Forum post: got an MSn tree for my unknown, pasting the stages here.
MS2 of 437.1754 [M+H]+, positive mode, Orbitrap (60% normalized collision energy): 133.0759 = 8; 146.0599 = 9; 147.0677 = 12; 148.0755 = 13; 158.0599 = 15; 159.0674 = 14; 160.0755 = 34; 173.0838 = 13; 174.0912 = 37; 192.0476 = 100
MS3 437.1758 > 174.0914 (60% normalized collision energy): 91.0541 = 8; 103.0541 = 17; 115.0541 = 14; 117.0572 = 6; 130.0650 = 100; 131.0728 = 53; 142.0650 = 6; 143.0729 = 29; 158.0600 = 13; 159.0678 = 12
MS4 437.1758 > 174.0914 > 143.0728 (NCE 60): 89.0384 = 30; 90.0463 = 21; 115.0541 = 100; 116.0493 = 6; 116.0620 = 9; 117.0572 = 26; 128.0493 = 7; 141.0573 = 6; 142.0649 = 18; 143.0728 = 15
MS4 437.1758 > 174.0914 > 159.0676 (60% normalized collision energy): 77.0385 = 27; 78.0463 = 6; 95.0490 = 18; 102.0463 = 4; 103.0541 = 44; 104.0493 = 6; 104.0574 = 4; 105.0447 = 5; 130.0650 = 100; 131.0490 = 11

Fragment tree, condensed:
C22H25N6O2S+ -(C11H13N5OS)-> C11H12NO+ -(CH3O)-> C10H9N+
C22H25N6O2S+ -(C11H13N5OS)-> C11H12NO+ -(CH3)-> C10H9NO+
Which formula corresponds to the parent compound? C22H24N6O2S. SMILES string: COc1ccc2c(CCNC(=O)C(C)Sc3nnnn3-c3cccc(C)c3)c[nH]c2c1.
